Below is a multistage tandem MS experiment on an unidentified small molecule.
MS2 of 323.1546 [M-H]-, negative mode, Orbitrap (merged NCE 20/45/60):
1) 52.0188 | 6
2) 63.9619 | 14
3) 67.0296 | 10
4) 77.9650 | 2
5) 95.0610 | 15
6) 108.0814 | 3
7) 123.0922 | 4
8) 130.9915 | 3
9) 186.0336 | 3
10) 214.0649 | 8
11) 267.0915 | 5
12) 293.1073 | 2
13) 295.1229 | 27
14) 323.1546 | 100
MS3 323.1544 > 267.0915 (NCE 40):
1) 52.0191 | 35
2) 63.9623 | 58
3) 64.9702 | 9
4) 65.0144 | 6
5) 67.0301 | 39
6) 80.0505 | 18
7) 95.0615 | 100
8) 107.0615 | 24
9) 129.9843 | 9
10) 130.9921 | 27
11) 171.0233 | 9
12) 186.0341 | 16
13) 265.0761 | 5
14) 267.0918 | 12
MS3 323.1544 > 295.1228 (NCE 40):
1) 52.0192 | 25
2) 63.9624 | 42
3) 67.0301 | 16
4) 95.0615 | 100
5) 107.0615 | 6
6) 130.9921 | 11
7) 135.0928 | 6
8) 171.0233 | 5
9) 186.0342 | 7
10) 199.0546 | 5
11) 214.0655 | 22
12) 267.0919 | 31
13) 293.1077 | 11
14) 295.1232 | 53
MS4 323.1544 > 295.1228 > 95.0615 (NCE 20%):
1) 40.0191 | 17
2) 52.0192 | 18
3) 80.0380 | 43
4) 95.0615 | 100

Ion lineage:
C15H23N4O2S- -(C4H8)-> C11H15N4O2S-
C15H23N4O2S- -(C2H4)-> C13H19N4O2S- -(C8H12N2O2S)-> C5H7N2-
1. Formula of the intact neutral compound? C15H24N4O2S
2. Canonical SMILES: O=S(=O)(NC1CCNC12CCC2)c1ccnn1CC1CCC1
